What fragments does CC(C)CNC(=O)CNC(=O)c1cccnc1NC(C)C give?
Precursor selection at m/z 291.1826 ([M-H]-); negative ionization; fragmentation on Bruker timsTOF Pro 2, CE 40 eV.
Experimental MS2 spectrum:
# large
93.046 [C5H5N2-]
# medium
119.061 [C7H7N2-] / 127.088 [C6H11N2O-] / 133.040 [C7H5N2O-] / 135.092 [C8H11N2-] / 155.084 [C7H11N2O2-]
# small
160.087 [C9H10N3-] / 192.114 [C10H14N3O-]
Ion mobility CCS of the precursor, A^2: 174.7
